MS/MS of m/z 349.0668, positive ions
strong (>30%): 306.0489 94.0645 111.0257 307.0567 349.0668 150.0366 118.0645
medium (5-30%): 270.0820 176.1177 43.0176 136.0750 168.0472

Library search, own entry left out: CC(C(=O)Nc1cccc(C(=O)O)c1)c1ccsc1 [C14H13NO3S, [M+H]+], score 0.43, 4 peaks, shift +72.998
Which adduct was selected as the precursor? [M+H]+
Deduce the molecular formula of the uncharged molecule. C16H16N2O3S2
Interpreted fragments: 306.0489 C14H14N2O2S2+; 111.0257 C6H7S+; 94.0645 C6H8N+
Structure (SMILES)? Cc1cc(-c2csc(Nc3ccc(S(C)(=O)=O)cc3)n2)c(C)o1
Instrument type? Orbitrap ID-X
Collision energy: 45% (normalized)
